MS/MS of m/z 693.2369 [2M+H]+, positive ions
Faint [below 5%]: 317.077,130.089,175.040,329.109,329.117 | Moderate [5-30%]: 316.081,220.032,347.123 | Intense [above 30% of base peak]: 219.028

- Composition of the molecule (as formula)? C18H19FN2O2S
- Which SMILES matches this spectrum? Cc1sc(C(=O)NC2CCC(=O)N(C)C2)cc1-c1ccc(F)cc1
- Instrument: Bruker timsTOF Pro 2
- CE: 60 eV
- Collision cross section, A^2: 250.8
